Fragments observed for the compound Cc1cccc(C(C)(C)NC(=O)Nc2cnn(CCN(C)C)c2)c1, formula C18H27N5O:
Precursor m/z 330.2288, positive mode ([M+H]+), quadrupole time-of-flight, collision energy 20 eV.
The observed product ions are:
Major [>30%]: 133.1017; 198.1354; 330.2289
Moderate [5-30%]: 72.0818
Minor [<5%]: 181.1093
Collision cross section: 189.5
